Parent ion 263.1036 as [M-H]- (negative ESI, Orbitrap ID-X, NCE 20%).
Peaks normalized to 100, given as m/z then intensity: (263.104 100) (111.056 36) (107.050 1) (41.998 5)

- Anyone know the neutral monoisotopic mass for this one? 264.1110
- Deduce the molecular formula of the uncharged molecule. C13H16N2O4
- To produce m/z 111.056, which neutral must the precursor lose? C8H8O3
- Diagnostic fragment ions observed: 41.998 = cyanate
- Structural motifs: carboxylic acid; secondary amine; carbamate; benzene ring; piperazine
- What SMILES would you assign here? O=C(O)C1CN(C(=O)OCc2ccccc2)CCN1
